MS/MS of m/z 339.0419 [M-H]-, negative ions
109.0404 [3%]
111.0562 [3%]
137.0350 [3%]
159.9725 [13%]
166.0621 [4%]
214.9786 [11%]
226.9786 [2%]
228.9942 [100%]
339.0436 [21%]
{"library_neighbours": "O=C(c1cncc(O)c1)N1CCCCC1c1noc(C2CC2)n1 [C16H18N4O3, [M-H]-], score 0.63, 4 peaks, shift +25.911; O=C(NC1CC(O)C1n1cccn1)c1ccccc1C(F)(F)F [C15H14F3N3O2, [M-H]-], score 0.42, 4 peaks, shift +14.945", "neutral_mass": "340.0494", "candidate_formulas": "C9H19ClFO8P (+0.5 ppm), C14H14Cl2N4O2 (-0.6 ppm), C11H18FN2O3PS2 (+3.3 ppm), C12H12F4N2O3S (-3.8 ppm), C11H15Cl2FN4O3 (-4.0 ppm); 64 CHNOPSFCl formulas within 5 ppm", "formula": "C14H14Cl2N4O2", "fragments": "228.9942 C9H7Cl2N2O-; 214.9786 C8H5Cl2N2O-; 159.9725 C6H4Cl2N-", "smiles": "Cc1noc(C2CN(CC(=O)Nc3ccc(Cl)c(Cl)c3)C2)n1", "instrument": "Orbitrap ID-X", "collision_energy": "NCE 20"}
